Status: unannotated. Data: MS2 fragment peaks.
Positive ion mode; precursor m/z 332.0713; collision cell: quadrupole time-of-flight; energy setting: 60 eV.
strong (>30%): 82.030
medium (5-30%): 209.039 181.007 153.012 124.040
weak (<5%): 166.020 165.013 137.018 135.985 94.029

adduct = [M+H]+
formula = C15H13N3O4S
smiles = Cc1noc(C)c1C(=O)Nc1nc2cc3c(cc2s1)OCCO3
